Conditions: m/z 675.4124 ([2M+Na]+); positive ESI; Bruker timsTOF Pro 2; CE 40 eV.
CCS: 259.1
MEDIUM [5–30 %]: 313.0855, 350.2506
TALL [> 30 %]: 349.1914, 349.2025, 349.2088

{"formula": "C19H26N4O"}
